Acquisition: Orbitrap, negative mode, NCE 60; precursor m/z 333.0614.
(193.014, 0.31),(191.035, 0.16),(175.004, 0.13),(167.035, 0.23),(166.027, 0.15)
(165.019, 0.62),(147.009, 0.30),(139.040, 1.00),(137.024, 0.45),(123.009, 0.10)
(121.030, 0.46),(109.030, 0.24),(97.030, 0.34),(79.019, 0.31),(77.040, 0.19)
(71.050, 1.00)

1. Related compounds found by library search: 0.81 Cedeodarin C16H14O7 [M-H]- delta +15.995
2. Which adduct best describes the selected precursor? [M-H]-
3. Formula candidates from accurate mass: C16H14O8 (-0.6 ppm), C10H15FN6O2S2 (+1.4 ppm), C11H17F3O6S (-3.3 ppm), C11H23ClO5S2 (+3.4 ppm), C15H17F3OS2 (+4.1 ppm); 53 CHNOPSFCl formulas within 5 ppm
4. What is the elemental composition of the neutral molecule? C16H14O8
5. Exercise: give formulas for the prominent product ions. 165.019 C8H5O4-, 139.040 C7H7O3-, 121.030 C7H5O2-
6. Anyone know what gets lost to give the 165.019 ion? C8H8O4
7. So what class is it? Flavans
8. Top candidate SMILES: C1(c2cc(O)c(O)c(O)c2)Oc2cc(O)c(C)c(O)c2C(=O)C1O
9. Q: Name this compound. Cedrin
10. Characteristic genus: Cedrus
